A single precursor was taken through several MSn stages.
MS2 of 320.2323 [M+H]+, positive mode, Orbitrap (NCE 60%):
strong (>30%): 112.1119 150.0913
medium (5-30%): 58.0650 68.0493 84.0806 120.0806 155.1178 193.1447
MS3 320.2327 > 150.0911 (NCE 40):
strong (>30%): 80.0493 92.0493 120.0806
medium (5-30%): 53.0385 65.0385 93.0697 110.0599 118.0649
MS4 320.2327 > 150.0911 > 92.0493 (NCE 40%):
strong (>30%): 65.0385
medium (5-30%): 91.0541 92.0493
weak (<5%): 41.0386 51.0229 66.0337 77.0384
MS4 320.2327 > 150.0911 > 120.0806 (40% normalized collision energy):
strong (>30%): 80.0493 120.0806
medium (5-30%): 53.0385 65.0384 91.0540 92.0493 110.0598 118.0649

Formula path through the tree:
C18H30N3O2+ -(C9H18N2O)-> C9H12NO+ -(C3H6O)-> C6H6N+
C18H30N3O2+ -(C9H18N2O)-> C9H12NO+ -(CH2O)-> C8H10N+
Formula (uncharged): C18H29N3O2. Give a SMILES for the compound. N1(CC)CCCC1CNC(=O)CC1(n2cccc2)CCOCC1.
